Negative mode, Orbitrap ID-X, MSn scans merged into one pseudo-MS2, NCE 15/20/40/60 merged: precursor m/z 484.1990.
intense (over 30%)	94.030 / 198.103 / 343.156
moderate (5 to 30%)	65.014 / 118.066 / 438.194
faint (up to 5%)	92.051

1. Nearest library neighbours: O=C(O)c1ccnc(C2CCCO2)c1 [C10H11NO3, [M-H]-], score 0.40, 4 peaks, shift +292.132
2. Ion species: [M+HCOO]-
3. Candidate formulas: C26H25N5O2 (-0.1 ppm), C22H30FNO7 (+0.4 ppm), C16H31F2N7OS2 (+1.9 ppm), C23H31F2NO3S (+3.5 ppm); 64 CHNOPSFCl formulas within 5 ppm
4. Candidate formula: C26H25N5O2
5. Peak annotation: 438.194 C26H24N5O2-; 343.156 C21H19N4O-; 198.103 C12H12N3-; 118.066 C8H8N-; 94.030 C5H4NO-; 92.051 C6H6N-
6. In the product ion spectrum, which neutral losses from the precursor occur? CH2O2 (formic acid from the adduct) to 438.194
7. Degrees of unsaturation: 17
8. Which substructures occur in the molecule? urea, benzene ring, pyridine, pyrazole
9. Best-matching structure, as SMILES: O=C(Nc1cc(C2CC2)nn1-c1ccccc1)NC(Cn1ccccc1=O)c1ccccc1
10. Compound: 3-(3-cyclopropyl-1-phenyl-1H-pyrazol-5-yl)-1-[2-(2-oxo-1,2-dihydropyridin-1-yl)-1-phenylethyl]urea
